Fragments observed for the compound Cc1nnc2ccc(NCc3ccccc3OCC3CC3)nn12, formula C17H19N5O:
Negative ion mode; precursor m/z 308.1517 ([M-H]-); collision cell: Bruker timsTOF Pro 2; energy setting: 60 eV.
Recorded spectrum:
78.036 35
89.015 240
90.023 54
93.035 999 C6H5O-
104.039 56
105.046 73
106.042 362
118.029 50 C7H4NO-
132.044 28 C8H6NO-
133.052 582 C6H5N4-
148.063 78 C6H6N5-
